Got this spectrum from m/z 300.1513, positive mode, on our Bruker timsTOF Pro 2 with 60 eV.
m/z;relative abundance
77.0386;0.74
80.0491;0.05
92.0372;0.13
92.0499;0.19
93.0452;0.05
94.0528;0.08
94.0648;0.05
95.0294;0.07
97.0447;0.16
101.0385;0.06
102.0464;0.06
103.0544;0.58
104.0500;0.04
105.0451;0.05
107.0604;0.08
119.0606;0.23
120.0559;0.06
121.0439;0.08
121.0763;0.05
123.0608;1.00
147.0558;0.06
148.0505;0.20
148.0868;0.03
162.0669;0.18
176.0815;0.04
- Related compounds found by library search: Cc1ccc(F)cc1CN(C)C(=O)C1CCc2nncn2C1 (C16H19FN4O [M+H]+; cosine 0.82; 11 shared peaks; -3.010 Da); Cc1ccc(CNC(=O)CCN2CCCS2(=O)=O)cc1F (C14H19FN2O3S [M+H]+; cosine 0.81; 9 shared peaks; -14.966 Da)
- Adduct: [M+H]+
- Which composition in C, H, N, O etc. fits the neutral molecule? C17H18FN3O
- Determine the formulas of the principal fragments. 148.0505 C7H6N3O+; 123.0608 C8H8F+; 119.0606 C7H7N2+; 103.0544 C8H7+; 77.0386 C6H5+
- Substructures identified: amide, benzene ring, pyrimidine, aryl fluoride
- Structure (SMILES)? Fc1ccc(CN(C)C(=O)c2cncnc2C2CC2)c(C)c1
